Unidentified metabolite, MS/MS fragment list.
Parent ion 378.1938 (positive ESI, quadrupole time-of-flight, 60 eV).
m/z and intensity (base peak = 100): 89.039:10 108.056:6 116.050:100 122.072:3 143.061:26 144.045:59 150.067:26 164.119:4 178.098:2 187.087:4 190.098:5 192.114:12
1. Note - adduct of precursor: [M+H]+
2. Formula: C21H23N5O2
3. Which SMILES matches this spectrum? O=C(c1cccc2cc[nH]c12)N1CCOC(c2ccnc(N3CCCC3)n2)C1
